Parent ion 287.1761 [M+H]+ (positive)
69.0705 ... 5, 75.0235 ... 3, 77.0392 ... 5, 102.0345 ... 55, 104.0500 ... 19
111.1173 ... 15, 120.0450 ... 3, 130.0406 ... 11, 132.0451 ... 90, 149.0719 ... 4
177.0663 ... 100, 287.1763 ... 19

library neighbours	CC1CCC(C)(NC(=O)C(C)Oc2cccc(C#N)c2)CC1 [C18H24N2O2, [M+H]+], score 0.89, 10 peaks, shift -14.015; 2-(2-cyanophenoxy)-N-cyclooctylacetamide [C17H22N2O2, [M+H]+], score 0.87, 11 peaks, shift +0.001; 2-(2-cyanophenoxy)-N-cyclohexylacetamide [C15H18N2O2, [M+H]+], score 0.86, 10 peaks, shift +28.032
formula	C17H22N2O2
precursor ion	C17H23N2O2+
fragments	177.0663 C9H9N2O2+, 132.0451 C8H6NO+, 102.0345 C7H4N+
diagnostic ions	77.0392 = phenyl
groups	amide; nitrile; benzene ring; long alkyl chain
smiles	N#Cc1cccc(OCC(=O)NC2CCCCCCC2)c1
name	2-(3-cyanophenoxy)-N-cyclooctylacetamide
instrument	Bruker timsTOF Pro 2
collision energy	stepped 20/40/60 eV
ccs	180.5
